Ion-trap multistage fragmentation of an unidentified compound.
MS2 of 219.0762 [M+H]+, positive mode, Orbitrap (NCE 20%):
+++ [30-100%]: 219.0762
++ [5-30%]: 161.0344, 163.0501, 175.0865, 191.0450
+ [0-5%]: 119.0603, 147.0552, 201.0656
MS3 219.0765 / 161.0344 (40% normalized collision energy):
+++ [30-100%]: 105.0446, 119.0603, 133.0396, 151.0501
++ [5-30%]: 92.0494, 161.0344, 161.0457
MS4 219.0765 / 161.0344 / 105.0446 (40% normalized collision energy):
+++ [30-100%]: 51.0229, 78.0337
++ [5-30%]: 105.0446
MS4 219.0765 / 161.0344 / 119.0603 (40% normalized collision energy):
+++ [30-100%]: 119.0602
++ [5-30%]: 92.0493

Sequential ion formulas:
C11H11N2O3+, minus C3H6O gives C8H5N2O2+, minus C2O2 gives C6H5N2+
Neutral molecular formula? C11H10N2O3
Identify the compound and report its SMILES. O=C(O)c1ccc2[nH]c(=O)n(C3CC3)c2c1
